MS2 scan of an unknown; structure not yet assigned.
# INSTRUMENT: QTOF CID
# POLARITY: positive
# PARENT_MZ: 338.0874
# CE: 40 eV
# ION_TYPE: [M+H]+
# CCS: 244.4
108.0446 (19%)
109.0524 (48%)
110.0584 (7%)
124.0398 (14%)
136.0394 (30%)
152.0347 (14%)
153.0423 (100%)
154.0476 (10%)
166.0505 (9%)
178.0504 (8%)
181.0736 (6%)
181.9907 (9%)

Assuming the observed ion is [M+H]+, M is 338.0874 - 1.0073 = 337.0801 Da.
Elemental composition C13H17F2NO5S (+1.7 ppm, RDBE 5), picked from 81 formulas within 10 ppm.
Explaining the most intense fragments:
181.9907 C7H4NO3S+, loss of C6H14F2O2
181.0736 C9H11NO3+, loss of C4H7F2O2S
178.0504 C9H8NO3+, loss of C4H10F2O2S
153.0423 C7H7NO3+, loss of C6H11F2O2S
152.0347 C7H6NO3+, loss of C6H12F2O2S
136.0394 C7H6NO2+, loss of C6H12F2O3S
124.0398 C6H6NO2+, loss of C7H12F2O3S
109.0524 C6H7NO+, loss of C7H11F2O4S
108.0446 C6H6NO+, loss of C7H12F2O4S
Suggested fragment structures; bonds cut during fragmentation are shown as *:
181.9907 *CS(=O)(=O)Nc1ccc(*)cc1O
181.0736 *Nc1ccc(C(=O)OCC)cc1O
178.0504 *Nc1ccc(C(=O)OCC)cc1O
153.0423 *Nc1ccc(C(=O)O*)cc1O
Result: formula C13H17F2NO5S, SMILES CCOC(=O)c1ccc(NS(=O)(=O)CCC(C)(F)F)c(O)c1
